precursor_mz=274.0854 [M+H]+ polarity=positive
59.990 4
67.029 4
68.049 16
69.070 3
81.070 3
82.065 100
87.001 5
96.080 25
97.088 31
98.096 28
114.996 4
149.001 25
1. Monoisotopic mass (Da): 273.0783
2. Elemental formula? C10H15N3O4S
3. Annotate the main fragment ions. 98.096 C6H12N+, 97.088 C6H11N+, 82.065 C5H8N+
4. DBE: 5
5. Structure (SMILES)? CCC1(C(=O)O)CCN(S(=O)(=O)c2cnc[nH]2)C1
6. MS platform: Orbitrap ID-X
7. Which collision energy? NCE 60%
